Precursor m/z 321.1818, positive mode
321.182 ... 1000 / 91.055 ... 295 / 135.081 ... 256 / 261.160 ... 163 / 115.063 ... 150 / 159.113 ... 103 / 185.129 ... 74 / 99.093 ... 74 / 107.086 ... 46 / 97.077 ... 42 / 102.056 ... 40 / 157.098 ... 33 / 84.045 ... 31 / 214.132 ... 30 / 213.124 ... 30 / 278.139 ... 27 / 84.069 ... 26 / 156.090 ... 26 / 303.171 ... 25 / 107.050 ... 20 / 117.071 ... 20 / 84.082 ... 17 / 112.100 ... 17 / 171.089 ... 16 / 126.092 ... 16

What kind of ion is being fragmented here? [M+H]+. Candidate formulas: C17H24N2O4 (+2.9 ppm), C17H27ClF2O (+8.4 ppm), C22H24O2 (-9.7 ppm); 27 CHNOPSFCl formulas within 10 ppm. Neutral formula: C17H24N2O4. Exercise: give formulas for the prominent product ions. 261.160 C15H21N2O2+, 135.081 C9H11O+, 91.055 C7H7+. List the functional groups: carboxylic acid, amide, tertiary amine, benzene ring, piperazine. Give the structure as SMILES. Cc1ccccc1OC(C)C(=O)N1CCN(CCC(=O)O)CC1. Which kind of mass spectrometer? Bruker timsTOF Pro 2. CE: 20/40/60 eV combined.
